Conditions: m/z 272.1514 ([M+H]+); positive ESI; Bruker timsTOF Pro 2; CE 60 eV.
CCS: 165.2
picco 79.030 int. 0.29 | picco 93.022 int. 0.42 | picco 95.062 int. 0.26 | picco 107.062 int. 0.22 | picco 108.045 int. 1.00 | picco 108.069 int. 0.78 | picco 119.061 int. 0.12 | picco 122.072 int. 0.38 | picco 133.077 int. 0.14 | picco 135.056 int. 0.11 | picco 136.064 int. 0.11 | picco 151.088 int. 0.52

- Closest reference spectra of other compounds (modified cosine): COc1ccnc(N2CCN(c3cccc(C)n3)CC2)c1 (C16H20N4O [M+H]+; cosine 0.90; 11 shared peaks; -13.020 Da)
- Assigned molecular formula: C14H17N5O
- What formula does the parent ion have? C14H18N5O+
- Fragment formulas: 151.088 C8H11N2O+; 108.069 C6H8N2+; 108.045 C6H6NO+
- Total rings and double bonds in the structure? 9
- Candidate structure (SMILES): COc1ccnc(N2CCN(c3cnccn3)CC2)c1
- Exam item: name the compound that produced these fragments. 2-[4-(4-methoxypyridin-2-yl)piperazin-1-yl]pyrazine
